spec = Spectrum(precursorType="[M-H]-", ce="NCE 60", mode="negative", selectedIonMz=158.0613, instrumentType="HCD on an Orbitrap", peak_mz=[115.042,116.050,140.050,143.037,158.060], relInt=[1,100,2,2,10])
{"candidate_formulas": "C10H9NO (+1.0 ppm)", "formula": "C10H9NO", "precursor_ion": "C10H8NO-", "fragments": "116.050 C8H6N-", "groups": "ketone, benzene ring, indole", "name": "3-Acetylindole", "smiles": "CC(=O)c1c[nH]c2ccccc12", "reported_from": "Strychnos cathayensis"}
